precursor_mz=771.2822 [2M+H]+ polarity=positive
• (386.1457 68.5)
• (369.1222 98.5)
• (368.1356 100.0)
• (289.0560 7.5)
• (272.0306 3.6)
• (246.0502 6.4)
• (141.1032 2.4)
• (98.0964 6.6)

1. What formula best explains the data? C19H20FN5OS
2. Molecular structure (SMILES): NCC1CCCCN1C(=O)c1nc(-c2cccs2)n(-c2ccc(F)cc2)n1
3. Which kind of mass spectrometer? Bruker timsTOF Pro 2
4. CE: 60 eV
5. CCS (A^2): 263.2
